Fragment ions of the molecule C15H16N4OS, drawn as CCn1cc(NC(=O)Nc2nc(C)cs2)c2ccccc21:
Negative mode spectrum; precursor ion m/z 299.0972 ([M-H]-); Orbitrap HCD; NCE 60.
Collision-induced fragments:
40.0062 2 CN2-
41.0140 80 CHN2-
57.9751 6
71.9907 4
79.0295 3
86.0064 2 C3H4NS-
97.9937 15 C3H2N2S-
113.0172 100 C4H5N2S-
130.0535 2 C8H6N2-
